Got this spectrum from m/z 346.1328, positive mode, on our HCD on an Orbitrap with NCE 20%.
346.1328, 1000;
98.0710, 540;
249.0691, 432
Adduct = [M+H]+
Formula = C16H19N5O2S
Groups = nitrile; sulfonamide; benzene ring; piperidine
Smiles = CCn1cnnc1C1CCCCN1S(=O)(=O)c1cccc(C#N)c1
Name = 3-{[2-(4-ethyl-4H-1,2,4-triazol-3-yl)piperidino]sulfonyl}benzonitrile
